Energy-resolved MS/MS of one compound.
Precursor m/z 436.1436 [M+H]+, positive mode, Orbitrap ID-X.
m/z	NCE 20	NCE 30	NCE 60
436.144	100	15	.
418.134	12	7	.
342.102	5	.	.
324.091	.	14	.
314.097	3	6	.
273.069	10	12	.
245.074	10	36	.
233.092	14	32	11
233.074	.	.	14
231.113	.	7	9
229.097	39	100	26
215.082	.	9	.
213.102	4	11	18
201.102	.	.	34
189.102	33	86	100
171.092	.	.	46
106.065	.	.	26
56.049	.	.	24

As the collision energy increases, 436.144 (C22H22N5O3S+) gives way to 189.102 (C11H13N2O+) as the dominant ion.
Give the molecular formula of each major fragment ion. 418.134 C22H20N5O2S+; 324.091 C16H14N5OS+; 245.074 C13H13N2OS+; 233.074 C12H13N2OS+; 229.097 C13H13N2O2+; 213.102 C13H13N2O+; 201.102 C12H13N2O+; 189.102 C11H13N2O+
Formula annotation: C22H21N5O3S
What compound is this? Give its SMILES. Cc1c(C(=O)CSc2n[nH]c(COc3ccccc3)n2)c(=O)n(-c2ccccc2)n1C
